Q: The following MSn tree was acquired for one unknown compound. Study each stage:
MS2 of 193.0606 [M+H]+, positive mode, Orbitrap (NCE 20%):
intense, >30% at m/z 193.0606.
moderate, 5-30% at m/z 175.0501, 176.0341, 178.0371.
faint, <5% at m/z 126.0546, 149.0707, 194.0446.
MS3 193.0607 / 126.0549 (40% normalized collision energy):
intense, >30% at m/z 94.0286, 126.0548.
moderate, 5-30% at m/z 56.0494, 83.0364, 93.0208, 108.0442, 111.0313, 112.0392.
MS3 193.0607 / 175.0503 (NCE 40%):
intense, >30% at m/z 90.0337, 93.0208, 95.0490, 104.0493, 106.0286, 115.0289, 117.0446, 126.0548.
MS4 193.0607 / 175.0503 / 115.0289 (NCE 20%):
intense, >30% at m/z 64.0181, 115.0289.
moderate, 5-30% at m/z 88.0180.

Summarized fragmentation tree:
C9H9N2O3+, minus H2O gives C9H7N2O2+, minus C2H4O2 gives C7H3N2+
Write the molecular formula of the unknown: C9H8N2O3
Q: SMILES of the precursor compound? COc1cccc2c(C(=O)O)cnn12
